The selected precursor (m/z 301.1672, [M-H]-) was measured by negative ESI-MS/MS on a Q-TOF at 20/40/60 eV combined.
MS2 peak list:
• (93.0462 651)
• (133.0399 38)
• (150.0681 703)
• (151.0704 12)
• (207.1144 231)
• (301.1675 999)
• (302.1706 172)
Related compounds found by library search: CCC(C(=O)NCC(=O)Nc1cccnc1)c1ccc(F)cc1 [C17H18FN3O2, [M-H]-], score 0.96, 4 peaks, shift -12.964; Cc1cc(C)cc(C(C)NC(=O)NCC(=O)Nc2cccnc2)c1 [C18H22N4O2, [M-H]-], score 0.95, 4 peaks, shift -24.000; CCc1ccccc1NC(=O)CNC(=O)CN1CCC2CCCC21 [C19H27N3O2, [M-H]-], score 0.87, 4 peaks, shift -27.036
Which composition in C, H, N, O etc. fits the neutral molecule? C16H22N4O2
Fragment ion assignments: 207.1144 C11H15N2O2-; 150.0681 C7H8N3O-; 93.0462 C5H5N2-
Compound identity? 2-cyclopropyl-N-{[(pyridin-3-yl)carbamoyl]methyl}-2-(pyrrolidin-1-yl)acetamide
Candidate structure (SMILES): O=C(CNC(=O)C(C1CC1)N1CCCC1)Nc1cccnc1
